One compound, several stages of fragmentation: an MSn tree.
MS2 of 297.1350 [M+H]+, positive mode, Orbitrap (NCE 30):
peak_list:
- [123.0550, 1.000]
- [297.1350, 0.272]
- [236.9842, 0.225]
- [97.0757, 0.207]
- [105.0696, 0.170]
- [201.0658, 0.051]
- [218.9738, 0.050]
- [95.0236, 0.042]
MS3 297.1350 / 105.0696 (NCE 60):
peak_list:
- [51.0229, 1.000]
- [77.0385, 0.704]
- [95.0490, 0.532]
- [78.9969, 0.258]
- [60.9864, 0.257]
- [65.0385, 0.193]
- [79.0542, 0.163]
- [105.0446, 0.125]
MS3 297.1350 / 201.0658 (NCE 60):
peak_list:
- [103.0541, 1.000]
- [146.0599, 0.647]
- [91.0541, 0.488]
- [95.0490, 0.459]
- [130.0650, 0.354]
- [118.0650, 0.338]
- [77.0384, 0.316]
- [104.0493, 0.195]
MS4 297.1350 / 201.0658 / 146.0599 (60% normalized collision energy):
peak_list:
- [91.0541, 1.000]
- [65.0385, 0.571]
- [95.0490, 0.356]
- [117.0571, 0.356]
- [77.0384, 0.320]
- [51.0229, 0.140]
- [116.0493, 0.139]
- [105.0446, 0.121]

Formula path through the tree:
C16H17N4O2+, minus C5H8N2 gives C11H9N2O2+, minus C2HNO gives C9H8NO+
{"formula": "C16H16N4O2", "smiles": "CCn1cc(C(=O)Nc2cc(-c3ncco3)ccc2C)cn1", "name": "1-ethyl-N-[2-methyl-5-(1,3-oxazol-2-yl)phenyl]-1H-pyrazole-4-carboxamide"}
